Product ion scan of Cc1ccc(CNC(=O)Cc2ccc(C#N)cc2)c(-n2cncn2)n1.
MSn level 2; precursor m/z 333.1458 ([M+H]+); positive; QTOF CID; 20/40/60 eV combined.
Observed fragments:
89.0390 : 2 C7H5+; 91.0549 : 5 C7H7+; 92.0508 : 4 C6H6N+; 116.0500 : 10 C8H6N+; 117.0574 : 4 C8H7N+; 118.0653 : 4 C8H8N+; 119.0611 : 14 C7H7N2+; 146.0720 : 24; 173.0833 : 100 C9H9N4+; 190.1094 : 4 C9H12N5+; 333.1464 : 20 C18H17N6O+
